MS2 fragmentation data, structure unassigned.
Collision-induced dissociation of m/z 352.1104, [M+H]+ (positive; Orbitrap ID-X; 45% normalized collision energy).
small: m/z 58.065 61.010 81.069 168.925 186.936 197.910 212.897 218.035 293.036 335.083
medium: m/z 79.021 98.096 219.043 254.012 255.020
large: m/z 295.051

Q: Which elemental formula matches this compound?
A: C16H19Cl2N5
Q: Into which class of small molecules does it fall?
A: Organoheterocyclic compounds > Diazines > Pyrimidines and pyrimidine derivatives
Q: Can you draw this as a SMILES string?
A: CC1CN(c2ncc(-c3cccc(Cl)c3Cl)c(N)n2)CC(C)N1
